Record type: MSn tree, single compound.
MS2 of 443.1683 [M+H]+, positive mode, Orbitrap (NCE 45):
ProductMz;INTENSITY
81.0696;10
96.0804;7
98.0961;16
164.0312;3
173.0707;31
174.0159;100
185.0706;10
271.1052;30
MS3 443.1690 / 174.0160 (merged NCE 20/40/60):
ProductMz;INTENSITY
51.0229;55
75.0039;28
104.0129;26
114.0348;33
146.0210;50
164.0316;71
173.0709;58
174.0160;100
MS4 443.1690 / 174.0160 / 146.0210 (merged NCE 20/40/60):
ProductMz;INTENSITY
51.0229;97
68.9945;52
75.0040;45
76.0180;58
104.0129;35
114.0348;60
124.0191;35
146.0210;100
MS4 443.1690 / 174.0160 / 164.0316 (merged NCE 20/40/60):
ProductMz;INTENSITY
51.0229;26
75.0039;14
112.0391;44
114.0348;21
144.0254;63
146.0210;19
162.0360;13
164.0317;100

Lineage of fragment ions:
C23H22F3N4O2+, minus C16H19N3O gives C7H3F3NO+, minus CO gives C6H3F3N+
Q: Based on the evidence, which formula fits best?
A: C23H21F3N4O2
Q: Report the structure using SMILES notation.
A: c1cc(C(F)(F)F)ncc1C(=O)N1CCC(Cn2nc(-c3ccccc3)ccc2=O)CC1
